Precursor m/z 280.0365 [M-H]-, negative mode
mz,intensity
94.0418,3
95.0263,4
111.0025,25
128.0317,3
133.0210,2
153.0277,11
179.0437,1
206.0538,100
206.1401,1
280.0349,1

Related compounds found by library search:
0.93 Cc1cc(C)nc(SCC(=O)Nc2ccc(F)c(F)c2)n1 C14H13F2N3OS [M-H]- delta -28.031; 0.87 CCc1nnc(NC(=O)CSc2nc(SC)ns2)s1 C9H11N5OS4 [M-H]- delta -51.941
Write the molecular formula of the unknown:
C12H9F2N3OS
Precursor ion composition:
C12H8F2N3OS-
Write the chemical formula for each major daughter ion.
111.0025 C4H3N2S-
Which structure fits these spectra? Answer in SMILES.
O=C(CSc1ncccn1)Nc1ccc(F)c(F)c1
Which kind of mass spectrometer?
Bruker timsTOF Pro 2
Energy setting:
stepped 20/40/60 eV
Collision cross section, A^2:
161.5
